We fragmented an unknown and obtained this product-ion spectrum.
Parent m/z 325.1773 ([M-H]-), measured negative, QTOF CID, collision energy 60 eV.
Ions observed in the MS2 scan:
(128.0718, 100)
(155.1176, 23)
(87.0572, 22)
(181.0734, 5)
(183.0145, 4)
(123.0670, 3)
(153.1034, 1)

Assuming [M-H]-, subtracting the adduct gives 325.1773 + 1.0073 = 326.1846 Da for the neutral.
Mass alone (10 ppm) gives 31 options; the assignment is C16H26N2O5, error +1.2 ppm, RDBE 5.
Subformula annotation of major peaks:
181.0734 C9H11NO3-, loss of C7H14NO2
155.1176 C8H15N2O-, loss of C8H10O4
128.0718 C6H10NO2-, loss of C10H15NO3
87.0572 C3H7N2O-, loss of C13H18O4
We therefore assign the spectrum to CC1CC(C(=O)N(C)CC(=O)N2CCCC(C(=O)O)C2)CCO1, a compound of formula C16H26N2O5.
